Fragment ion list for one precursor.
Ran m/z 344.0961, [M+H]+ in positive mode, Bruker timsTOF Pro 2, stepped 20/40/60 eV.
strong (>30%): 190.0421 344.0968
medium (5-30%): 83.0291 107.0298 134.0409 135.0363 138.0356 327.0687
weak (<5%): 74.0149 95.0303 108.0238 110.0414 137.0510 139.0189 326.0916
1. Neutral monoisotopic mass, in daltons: 343.0881
2. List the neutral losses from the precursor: H3N (ammonia) to 327.0687
3. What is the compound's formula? C16H11F2N5O2
4. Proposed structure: NC(=O)c1ccc(NC(=O)c2cnn(-c3ccc(F)cc3)n2)c(F)c1
5. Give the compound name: N-(4-carbamoyl-2-fluorophenyl)-2-(4-fluorophenyl)-2H-1,2,3-triazole-4-carboxamide
